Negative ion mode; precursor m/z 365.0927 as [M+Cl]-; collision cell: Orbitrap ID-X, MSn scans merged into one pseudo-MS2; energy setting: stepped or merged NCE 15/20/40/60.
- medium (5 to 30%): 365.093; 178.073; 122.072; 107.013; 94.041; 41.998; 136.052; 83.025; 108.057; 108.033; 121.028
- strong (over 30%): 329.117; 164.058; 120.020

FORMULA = C15H15FN6O2
PRECURSOR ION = C15H15ClFN6O2-
DIAGNOSTIC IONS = 41.998 = cyanate
SMILES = c1cc(F)ccc1CNC(=O)Cn1cnc2c(nnn2CC)c1=O
